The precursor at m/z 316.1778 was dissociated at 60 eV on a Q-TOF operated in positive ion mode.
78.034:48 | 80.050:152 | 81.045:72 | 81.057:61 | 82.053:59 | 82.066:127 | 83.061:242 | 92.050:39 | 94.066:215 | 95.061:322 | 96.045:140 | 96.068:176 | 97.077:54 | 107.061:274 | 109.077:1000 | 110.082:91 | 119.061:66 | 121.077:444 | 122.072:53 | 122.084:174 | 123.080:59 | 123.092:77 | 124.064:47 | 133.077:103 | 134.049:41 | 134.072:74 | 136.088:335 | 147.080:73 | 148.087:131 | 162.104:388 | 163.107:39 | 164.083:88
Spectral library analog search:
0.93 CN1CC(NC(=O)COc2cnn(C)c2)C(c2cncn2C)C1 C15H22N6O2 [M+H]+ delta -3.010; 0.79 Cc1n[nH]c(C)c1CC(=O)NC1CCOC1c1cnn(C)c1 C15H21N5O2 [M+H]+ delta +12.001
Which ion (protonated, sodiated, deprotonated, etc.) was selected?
[M+H]+
Formula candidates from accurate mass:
C13H22FN5O3 (-0.5 ppm), C16H21N5O2 (+3.2 ppm), C12H26FNO7 (+3.8 ppm), C11H22ClN9 (+5.9 ppm), C12H27ClFN3O3 (-6.3 ppm); 23 CHNOPSFCl formulas within 10 ppm
Write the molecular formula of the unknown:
C16H21N5O2
Parent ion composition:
C16H22N5O2+
Fragment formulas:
162.104 C9H12N3+, 121.077 C7H9N2+, 109.077 C6H9N2+
Determine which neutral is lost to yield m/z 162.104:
C7H10N2O2
Output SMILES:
n1cccc(OCC(=O)NC2CN(C)CC2c2cncn2C)c1
